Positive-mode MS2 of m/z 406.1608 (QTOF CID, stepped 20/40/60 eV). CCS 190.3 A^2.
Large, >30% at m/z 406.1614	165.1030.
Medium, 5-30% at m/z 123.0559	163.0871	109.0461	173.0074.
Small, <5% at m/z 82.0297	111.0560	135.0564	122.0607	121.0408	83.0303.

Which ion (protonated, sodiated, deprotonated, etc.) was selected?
[M+H]+
Formulas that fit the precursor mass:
C20H27N3O2S2 (-2.3 ppm), C20H24FN3O3S (+3.2 ppm), C18H24N5O4P (-7.6 ppm), C15H27N5O4S2 (+7.6 ppm), C16H26ClFN5O2P (+9.5 ppm); 133 CHNOPSFCl formulas within 10 ppm
Which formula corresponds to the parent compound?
C20H24FN3O3S
Which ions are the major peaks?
173.0074 C7H6FO2S+; 163.0871 C9H11N2O+; 109.0461 C7H6F+
Are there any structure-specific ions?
109.0461 = fluorobenzyl
Molecule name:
3-{[1-(2-fluoro-5-methylbenzenesulfonyl)pyrrolidin-3-yl]oxy}-2-(pyrrolidin-1-yl)pyridine
SMILES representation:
Cc1ccc(F)c(S(=O)(=O)N2CCC(Oc3cccnc3N3CCCC3)C2)c1
